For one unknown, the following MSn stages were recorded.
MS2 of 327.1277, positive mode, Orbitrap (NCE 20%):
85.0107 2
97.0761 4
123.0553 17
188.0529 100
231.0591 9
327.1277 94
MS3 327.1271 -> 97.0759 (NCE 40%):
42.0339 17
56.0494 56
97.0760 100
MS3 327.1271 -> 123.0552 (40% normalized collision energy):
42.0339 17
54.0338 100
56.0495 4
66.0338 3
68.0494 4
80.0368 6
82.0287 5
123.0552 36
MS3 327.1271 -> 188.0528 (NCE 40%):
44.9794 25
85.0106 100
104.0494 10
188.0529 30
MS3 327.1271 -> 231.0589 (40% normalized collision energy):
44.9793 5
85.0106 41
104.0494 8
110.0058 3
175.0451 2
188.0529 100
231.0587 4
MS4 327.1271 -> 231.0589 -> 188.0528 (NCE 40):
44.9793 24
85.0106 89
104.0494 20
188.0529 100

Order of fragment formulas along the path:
C17H19N4OS+ -(C12H10N2OS)-> C5H9N2+
C17H19N4OS+ -(C11H12N2S)-> C6H7N2O+
C17H19N4OS+ -(C6H9N3O)-> C11H10NS+
C17H19N4OS+ -(C5H8N2)-> C12H11N2OS+ -(CHNO)-> C11H10NS+
- Precursor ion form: [M+H]+
- Provide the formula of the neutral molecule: C17H18N4OS
- Best-matching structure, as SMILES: Cc1cc(C(=O)NCCc2csc(-c3ccccc3)n2)n(C)n1
